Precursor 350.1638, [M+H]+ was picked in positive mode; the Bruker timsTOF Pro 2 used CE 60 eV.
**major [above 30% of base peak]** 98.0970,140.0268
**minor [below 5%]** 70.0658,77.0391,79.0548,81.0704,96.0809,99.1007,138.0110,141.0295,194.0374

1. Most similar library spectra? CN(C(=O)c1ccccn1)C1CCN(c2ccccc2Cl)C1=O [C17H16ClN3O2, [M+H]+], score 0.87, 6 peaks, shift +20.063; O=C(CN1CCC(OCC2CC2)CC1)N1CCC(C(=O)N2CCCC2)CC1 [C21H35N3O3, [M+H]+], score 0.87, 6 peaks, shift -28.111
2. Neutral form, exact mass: 349.1557
3. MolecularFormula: C18H24ClN3O2
4. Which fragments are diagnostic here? 77.0391 = phenyl; 70.0658 = pyrrolinium (proline/pyrrolidine immonium)
5. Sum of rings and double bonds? 8
6. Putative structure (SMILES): CC(=O)N1CCC(NC2CCN(c3ccccc3Cl)C2=O)C(C)C1
